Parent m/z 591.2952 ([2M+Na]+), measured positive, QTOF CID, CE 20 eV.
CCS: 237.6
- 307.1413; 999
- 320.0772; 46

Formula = C17H20N2O2
Fragments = 307.1413 C17H20N2NaO2+
Rdbe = 9
